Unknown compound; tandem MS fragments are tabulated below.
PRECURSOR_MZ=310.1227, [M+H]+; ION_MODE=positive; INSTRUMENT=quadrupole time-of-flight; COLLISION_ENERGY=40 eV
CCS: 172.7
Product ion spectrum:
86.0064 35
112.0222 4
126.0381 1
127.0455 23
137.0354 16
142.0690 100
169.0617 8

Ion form [M+H]+; neutral M computed as 310.1227 - 1.0073 = 309.1154.
Accurate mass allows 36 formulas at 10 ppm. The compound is C14H19N3O3S (+2.3 ppm, 7 rings plus double bonds).
Subformula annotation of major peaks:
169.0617 C7H9N2O3+, loss of C7H11NS
142.0690 C7H12NS+, loss of C7H8N2O3
137.0354 C6H5N2O2+, loss of C8H15NOS
127.0455 C6H9NS+, loss of C8H11N2O3
86.0064 C3H4NS+, loss of C11H16N2O3
The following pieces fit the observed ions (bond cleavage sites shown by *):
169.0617 *C1NC(=O)NC(C)=C1C(=O)OC
142.0690 *c1cnc(C(C)(C)C)s1
137.0354 *C(=O)C1=C(C)NC(=O)NC1*
86.0064 *c1cnc(*)s1
Compound: methyl 4-(2-tert-butyl-1,3-thiazol-5-yl)-6-methyl-2-oxo-1,2,3,4-tetrahydropyrimidine-5-carboxylate. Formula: C14H19N3O3S. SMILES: COC(=O)C1=C(C)NC(=O)NC1c1cnc(C(C)(C)C)s1.
